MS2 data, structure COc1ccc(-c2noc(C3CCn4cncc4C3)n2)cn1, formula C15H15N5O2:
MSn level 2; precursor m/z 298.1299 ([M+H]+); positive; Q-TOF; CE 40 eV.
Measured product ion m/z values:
strong (>30%): 150.067 [C7H8N3O+] 135.043 121.077 [C7H9N2+]
medium (5-30%): 149.071 118.040 [C6H4N3+] 94.065 [C6H8N+]
weak (<5%): 107.048 104.050 [C7H6N+] 81.045 [C4H5N2+] 77.039
Ion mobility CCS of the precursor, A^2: 176.6
